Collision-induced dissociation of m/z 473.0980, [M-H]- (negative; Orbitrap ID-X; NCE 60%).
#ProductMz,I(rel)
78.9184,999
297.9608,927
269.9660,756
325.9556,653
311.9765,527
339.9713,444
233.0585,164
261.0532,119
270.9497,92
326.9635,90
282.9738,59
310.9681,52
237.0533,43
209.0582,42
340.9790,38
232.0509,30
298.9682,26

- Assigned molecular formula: C22H24BrFN4O2
- Annotate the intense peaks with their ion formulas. 339.9713 C15H7BrN3O2-, 326.9635 C14H6BrN3O2-, 325.9556 C14H5BrN3O2-, 311.9765 C14H7BrN3O-, 78.9184 Br-
- Signature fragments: 78.9184 = bromide
- Determine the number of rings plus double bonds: 12
- Compound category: Benzodiazines
- Translate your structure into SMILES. COc1cc2c(Nc3ccc(Br)cc3F)ncnc2cc1OCC1CCN(C)CC1
- Common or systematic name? Vandetanib
